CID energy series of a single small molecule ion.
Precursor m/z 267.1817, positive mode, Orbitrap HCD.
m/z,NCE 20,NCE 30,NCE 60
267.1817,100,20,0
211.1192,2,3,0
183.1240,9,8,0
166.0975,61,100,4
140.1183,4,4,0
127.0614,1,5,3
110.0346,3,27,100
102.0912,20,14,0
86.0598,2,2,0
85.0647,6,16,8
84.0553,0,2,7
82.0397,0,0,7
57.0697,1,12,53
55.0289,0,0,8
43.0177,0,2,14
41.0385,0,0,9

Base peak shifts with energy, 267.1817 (C13H23N4O2+) first, then 110.0346 (C4H4N3O+) at the top of the ramp.
Q: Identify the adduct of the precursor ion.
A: [M+H]+
Q: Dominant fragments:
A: 166.0975 C8H12N3O+; 110.0346 C4H4N3O+; 102.0912 C5H12NO+; 85.0647 C5H9O+; 57.0697 C4H9+; 43.0177 C2H3O+
Q: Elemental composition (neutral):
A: C13H22N4O2
Q: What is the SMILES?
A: C(C)(C)Cn1cc(NC(=O)NC2(C)CCOC2)cn1
